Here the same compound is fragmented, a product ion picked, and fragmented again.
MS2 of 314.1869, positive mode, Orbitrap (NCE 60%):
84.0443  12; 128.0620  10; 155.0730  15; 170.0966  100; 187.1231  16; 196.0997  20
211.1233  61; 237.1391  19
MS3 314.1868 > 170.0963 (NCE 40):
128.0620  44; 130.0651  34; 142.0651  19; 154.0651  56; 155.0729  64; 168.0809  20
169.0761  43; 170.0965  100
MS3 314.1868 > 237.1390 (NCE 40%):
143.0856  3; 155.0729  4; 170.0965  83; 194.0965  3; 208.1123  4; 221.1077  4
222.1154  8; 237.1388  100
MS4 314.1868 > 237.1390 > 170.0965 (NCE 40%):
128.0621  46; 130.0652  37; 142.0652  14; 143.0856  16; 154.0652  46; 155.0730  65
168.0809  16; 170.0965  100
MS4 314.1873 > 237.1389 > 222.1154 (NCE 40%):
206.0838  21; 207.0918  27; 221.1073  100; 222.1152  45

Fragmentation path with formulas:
C18H24N3O2+ -(C6H12N2O2)-> C12H12N+
C18H24N3O2+ -(C2H7NO2)-> C16H17N2+ -(C4H5N)-> C12H12N+
C18H24N3O2+ -(C2H7NO2)-> C16H17N2+ -(CH3)-> C15H14N2+
Which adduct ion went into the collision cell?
[M+H]+
Provide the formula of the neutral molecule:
C18H23N3O2
Deduced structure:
Cc1cc(C)c2ccnc(N3CC(O)C(CC(N)=O)C3)c2c1C
Which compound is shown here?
rac-2-[(3R,4S)-4-hydroxy-1-(5,7,8-trimethylisoquinolin-1-yl)pyrrolidin-3-yl]acetamide
